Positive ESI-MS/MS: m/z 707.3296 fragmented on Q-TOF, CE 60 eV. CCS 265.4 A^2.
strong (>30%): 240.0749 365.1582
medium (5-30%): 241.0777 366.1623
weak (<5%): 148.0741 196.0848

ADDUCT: [2M+Na]+
NEUTRAL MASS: 342.1692
FORMULA: C18H22N4O3
SMILES: Cc1ccc(-n2nnc(C(=O)N(CC(C)C(=O)O)C3CC3)c2C)cc1
NAME: 3-{N-cyclopropyl-1-[5-methyl-1-(4-methylphenyl)-1H-1,2,3-triazol-4-yl]formamido}-2-methylpropanoic acid
